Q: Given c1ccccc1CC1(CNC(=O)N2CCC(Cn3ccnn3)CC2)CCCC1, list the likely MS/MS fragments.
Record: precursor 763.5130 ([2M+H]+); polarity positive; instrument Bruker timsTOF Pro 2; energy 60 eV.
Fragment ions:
96.081 : 35 "C6H10N+"
97.040 : 99 "C4H5N2O+"
98.097 : 1000 "C6H12N+"
139.124 : 79 "C8H15N2+"
165.103 : 202 "C9H13N2O+"
167.129 : 950 "C8H15N4+"
193.109 : 217 "C9H13N4O+"
313.227 : 126 "C20H29N2O+"
382.260 : 220 "C22H32N5O+"
Ion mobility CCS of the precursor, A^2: 269.0
